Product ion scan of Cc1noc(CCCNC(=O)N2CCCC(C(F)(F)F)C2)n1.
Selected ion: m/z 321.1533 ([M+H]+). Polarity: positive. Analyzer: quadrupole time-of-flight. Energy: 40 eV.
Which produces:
77.0209, 11 <C3H3F2+>; 97.0461, 29; 117.0522, 54 <C6H7F2+>; 125.0720, 25; 137.0578, 26 <C6H8F3+>; 154.0848, 100 <C6H11F3N+>; 168.0777, 43 <C7H10N3O2+>; 180.0637, 55 <C7H9F3NO+>
Collision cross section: 167.6
